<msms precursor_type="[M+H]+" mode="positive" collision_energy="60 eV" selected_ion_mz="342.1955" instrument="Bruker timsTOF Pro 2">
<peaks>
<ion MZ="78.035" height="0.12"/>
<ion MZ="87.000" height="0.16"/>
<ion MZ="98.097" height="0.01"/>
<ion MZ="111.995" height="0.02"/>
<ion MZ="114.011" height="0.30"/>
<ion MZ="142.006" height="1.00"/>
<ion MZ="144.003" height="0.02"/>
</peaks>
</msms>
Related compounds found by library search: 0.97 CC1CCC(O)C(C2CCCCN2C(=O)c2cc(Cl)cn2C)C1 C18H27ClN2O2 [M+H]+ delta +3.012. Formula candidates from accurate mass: C17H28ClN3O2 (+3.6 ppm), C13H32N3O3PS (-5.8 ppm), C12H26ClF2N7 (-7.0 ppm), C22H28ClN (-8.2 ppm); 30 CHNOPSFCl formulas within 10 ppm. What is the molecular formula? C17H28ClN3O2. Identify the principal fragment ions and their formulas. 142.006 C6H5ClNO+; 114.011 C5H5ClN+; 78.035 C5H4N+. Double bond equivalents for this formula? 5. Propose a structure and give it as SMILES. CC(C)N(CCO)CC1CCN(C(=O)c2cc(Cl)cn2C)CC1.
